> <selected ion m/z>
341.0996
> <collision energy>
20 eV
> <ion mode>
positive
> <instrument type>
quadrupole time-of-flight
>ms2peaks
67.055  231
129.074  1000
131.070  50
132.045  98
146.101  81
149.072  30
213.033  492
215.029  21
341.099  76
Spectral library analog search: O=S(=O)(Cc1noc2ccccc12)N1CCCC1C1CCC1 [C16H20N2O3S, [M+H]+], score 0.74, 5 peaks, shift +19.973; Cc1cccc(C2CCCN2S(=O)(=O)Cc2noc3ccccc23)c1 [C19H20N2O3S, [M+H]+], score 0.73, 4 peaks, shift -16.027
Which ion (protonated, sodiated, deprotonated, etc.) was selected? [M+H]+
Suggest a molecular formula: C15H20N2O3S2
For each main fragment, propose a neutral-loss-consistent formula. 213.033 C8H9N2O3S+, 146.101 C7H16NS+, 132.045 C8H6NO+, 129.074 C7H13S+, 67.055 C5H7+
Please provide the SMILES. CCSC1CCC(NS(=O)(=O)Cc2noc3ccccc23)C1
Compound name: 1-(1,2-benzoxazol-3-yl)-N-[3-(ethylsulfanyl)cyclopentyl]methanesulfonamide
